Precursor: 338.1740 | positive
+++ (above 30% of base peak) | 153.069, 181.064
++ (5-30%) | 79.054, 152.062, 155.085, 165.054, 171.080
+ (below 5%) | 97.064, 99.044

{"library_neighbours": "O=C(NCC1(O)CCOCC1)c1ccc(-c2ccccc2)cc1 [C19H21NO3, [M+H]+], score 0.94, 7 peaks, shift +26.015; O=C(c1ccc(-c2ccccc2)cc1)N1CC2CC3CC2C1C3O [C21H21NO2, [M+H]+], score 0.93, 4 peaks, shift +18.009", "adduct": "[M+H]+", "candidate_formulas": "C21H23NO3 (-3.2 ppm), C11H24ClF4N5 (+3.2 ppm), C19H22F3NO (+4.1 ppm); 19 CHNOPSFCl formulas within 5 ppm", "formula": "C21H23NO3", "smiles": "O=C(NC1CCC2OCCOC2C1)c1ccc(-c2ccccc2)cc1", "instrument": "Orbitrap ID-X", "collision_energy": "60% (normalized)"}
